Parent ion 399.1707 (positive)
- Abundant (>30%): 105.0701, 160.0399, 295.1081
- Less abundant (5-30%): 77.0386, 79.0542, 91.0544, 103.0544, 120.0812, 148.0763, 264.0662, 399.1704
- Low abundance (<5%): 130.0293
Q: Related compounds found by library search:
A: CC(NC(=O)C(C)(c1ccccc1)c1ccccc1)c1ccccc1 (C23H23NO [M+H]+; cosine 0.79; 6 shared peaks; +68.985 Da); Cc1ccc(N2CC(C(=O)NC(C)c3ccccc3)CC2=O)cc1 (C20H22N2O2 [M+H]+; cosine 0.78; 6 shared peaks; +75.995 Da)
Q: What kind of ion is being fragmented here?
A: [M+H]+
Q: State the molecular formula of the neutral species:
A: C25H22N2O3
Q: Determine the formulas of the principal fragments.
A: 295.1081 C17H15N2O3+, 160.0399 C9H6NO2+, 105.0701 C8H9+
Q: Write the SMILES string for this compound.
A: CC(c1ccccc1)N(C)C(=O)c1ccc(CN2C(=O)c3ccccc3C2=O)cc1
Q: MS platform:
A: Bruker timsTOF Pro 2
Q: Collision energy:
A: 20/40/60 eV combined
Q: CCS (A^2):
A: 203.0
